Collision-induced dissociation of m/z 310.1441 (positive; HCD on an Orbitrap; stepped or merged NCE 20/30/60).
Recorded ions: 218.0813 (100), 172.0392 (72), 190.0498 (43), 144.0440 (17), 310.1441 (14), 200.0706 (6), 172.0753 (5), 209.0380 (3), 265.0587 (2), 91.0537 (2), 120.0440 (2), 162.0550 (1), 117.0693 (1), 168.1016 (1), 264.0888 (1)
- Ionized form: [M+H]+
- what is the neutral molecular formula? C19H19NO3
- Which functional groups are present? imide; benzene ring
- Propose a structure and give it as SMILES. CCOc1ccccc1N1C(=O)C2C3C=CC(C4CC34)C2C1=O
